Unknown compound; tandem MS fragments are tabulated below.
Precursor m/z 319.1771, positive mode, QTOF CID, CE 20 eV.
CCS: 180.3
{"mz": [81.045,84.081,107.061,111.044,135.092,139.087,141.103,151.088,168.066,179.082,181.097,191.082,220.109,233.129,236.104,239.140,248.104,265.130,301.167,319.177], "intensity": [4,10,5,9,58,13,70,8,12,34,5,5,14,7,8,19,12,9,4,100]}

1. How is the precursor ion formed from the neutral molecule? [M+H]+
2. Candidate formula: C16H22N4O3
3. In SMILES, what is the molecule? O=C1CN(C(=O)C2CCCOC2c2cn[nH]c2)CN1CC1CC1
